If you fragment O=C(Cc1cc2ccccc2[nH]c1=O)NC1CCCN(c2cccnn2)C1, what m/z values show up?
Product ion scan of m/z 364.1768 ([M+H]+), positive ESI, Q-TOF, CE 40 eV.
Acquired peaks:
STRONG (>30%)	179.1293 [C9H15N4+] 162.1029 [C9H12N3+] 158.0604 [C10H8NO+]
MEDIUM (5-30%)	186.0554 [C11H8NO2+] 134.0722 [C7H8N3+] 130.0657 [C9H8N+] 108.0562 [C5H6N3+]
WEAK (<5%)	120.0557 [C6H6N3+]
